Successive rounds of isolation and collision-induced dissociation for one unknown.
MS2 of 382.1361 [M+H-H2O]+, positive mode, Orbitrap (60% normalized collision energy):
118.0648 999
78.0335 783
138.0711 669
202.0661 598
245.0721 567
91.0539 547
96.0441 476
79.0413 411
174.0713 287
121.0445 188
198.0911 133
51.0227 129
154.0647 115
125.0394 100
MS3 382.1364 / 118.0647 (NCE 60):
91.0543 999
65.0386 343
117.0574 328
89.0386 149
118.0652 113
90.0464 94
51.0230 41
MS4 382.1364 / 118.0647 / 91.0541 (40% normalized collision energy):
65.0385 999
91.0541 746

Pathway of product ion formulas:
C21H18F2N3O2+, minus C13H10F2N2O2 gives C8H8N+, minus CHN gives C7H7+
{"formula": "C21H19F2N3O3", "smiles": "O=C(NCc1ccc(Oc2cccnc2)c(F)c1)NCC(O)c1ccc(F)cc1"}
